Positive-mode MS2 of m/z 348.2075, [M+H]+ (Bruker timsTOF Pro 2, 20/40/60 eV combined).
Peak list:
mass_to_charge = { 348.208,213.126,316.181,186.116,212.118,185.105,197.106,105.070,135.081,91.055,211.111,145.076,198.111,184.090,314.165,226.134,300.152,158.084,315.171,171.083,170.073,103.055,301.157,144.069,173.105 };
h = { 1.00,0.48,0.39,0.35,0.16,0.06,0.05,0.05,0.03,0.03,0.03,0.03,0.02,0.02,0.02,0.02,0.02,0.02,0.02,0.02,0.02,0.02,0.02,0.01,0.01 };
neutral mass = 347.1998
precursor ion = C22H26N3O+
fragments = 316.181 C21H22N3+, 212.118 C13H14N3+, 186.116 C12H14N2+
neutral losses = CH4O (methanol) to 316.181
diagnostic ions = 91.055 = benzyl/tropylium
formula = C22H25N3O
rdbe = 12
groups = methoxy; aniline nitrogen; benzene ring; imidazole
smiles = c1(-c2cccc(NCc3ccc(COC)cc3)c2)cn2c(n1)CCCC2
